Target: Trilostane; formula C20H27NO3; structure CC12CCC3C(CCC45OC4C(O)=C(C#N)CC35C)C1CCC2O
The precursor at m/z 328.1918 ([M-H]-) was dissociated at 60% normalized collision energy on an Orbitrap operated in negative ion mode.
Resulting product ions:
92.0139 | 999,
233.1540 | 607,
65.0029 | 531,
235.1697 | 386,
123.0812 | 326,
177.1279 | 322,
282.1855 | 196,
294.1491 | 140
